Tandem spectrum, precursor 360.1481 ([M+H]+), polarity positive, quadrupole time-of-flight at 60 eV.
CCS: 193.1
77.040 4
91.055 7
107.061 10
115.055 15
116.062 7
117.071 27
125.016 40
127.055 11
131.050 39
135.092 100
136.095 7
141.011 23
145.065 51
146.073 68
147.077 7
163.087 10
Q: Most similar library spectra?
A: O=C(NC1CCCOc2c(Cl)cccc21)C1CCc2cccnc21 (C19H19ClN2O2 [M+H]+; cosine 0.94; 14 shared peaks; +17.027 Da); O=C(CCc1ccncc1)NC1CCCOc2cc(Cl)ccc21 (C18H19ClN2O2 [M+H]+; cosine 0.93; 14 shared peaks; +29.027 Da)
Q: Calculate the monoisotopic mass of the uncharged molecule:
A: 359.1401
Q: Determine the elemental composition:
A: C19H22ClN3O2
Q: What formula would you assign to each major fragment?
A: 145.065 C10H9O+; 135.092 C8H11N2+; 131.050 C9H7O+; 125.016 C7H6Cl+; 117.071 C9H9+
Q: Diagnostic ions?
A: 125.016 = chlorobenzyl, 91.055 = benzyl/tropylium, 77.040 = phenyl
Q: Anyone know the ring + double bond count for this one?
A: 10
Q: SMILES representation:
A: c1cc(Cl)c2c(c1)C(NC(=O)Cc1n[nH]c3c1CCCC3)CCCO2
